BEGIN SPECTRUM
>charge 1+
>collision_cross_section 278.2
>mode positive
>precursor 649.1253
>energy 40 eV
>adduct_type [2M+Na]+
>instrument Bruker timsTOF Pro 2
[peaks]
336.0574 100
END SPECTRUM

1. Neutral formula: C13H10F3N3O3
